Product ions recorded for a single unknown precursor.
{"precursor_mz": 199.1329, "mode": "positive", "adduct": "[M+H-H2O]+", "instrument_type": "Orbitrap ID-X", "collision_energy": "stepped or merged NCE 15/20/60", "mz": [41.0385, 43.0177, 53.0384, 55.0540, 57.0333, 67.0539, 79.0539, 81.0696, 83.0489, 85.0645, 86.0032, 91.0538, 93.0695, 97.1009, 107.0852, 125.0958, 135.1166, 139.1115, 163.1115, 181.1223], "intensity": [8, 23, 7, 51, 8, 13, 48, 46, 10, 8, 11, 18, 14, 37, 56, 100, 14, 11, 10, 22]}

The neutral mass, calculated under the [M+H-H2O]+ assumption, is 199.1329 + 17.0033 = 216.1362 Da.
Formula: C11H20O4 | error +0.1 ppm | RDBE 2 | only hit within 5 ppm
Peak-by-peak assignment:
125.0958 C8H13O+, loss of C3H6O2
107.0852 C8H11+, loss of C3H8O3
97.1009 C7H13+, loss of C4H6O3
81.0696 C6H9+, loss of C5H10O3
79.0539 C6H7+, loss of C5H12O3
55.0540 C4H7+, loss of C7H12O3
43.0177 C2H3O+, loss of C9H16O2
Putative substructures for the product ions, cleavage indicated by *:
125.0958 *C(CC)CC1CCC(*)O1
55.0540 *CC(*)CC
Matched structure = Homononactinic acid, C11H20O4, CCC(O)CC1CCC(C(C)C(=O)O)O1
